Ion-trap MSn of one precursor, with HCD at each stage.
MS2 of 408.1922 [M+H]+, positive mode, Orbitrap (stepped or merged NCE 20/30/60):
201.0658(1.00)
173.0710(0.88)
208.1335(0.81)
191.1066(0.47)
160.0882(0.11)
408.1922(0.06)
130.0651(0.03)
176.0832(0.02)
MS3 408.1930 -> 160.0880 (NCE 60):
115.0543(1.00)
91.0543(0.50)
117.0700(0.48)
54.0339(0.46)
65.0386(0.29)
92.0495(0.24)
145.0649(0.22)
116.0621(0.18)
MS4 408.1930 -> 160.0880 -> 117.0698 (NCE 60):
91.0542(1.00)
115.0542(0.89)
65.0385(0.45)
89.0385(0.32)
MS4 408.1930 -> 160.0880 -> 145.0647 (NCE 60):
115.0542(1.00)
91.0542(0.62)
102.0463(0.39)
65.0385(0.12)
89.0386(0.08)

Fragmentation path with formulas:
C23H26N3O4+ -(C12H14N3O3)-> C11H12O+ -(C2H3O)-> C9H9+
C23H26N3O4+ -(C12H14N3O3)-> C11H12O+ -(CH3)-> C10H9O+
1. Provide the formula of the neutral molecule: C23H25N3O4
2. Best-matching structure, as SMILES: COc1ccc(C2CCCN2C(=O)CCc2nc(=O)c3ccccc3[nH]2)cc1OC
